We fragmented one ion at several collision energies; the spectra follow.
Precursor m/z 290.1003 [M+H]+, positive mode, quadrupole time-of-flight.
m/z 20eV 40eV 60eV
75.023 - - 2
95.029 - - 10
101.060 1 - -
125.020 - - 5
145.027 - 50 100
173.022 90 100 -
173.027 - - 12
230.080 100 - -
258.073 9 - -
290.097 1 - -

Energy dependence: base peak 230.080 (C13H12NO3+) at low CE -> 145.027 (C7H4F3+) at high CE.
Question: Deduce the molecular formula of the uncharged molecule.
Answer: C13H14F3NO3
Question: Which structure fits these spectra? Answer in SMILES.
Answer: N(C(=O)c1ccc(C(F)(F)F)cc1)C(C)(C)C(=O)OC
